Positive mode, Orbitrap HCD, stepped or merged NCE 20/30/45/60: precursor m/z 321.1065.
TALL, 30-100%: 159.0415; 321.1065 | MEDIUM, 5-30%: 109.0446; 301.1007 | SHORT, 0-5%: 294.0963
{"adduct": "[M+H]+", "formula": "C14H11F3N6", "smiles": "C(Nc1cc(-n2cncn2)ncn1)c1cccc(C(F)(F)F)c1", "name": "6-(1H-1,2,4-triazol-1-yl)-N-{[3-(trifluoromethyl)phenyl]methyl}pyrimidin-4-amine"}
